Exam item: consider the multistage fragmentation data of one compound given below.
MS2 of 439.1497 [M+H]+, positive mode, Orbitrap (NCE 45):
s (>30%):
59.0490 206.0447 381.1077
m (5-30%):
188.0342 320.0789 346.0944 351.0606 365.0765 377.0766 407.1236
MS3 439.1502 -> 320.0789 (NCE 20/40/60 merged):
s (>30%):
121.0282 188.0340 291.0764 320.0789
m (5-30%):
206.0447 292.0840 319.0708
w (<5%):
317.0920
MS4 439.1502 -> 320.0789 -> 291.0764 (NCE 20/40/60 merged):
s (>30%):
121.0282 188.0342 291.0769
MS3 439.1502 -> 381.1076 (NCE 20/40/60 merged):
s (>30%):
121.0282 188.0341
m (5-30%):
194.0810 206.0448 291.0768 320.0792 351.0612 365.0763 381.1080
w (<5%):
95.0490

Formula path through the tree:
C23H23N2O7+ -(C5H11O3)-> C18H12N2O4+ -(CHO)-> C17H11N2O3+
C23H23N2O7+ -(C3H6O)-> C20H17N2O6+
Formula	C23H22N2O7
Smiles	COCCn1c(-c2cc(OC)c(OC)c(OC)c2)nc2oc3ccccc3c(=O)c2c1=O
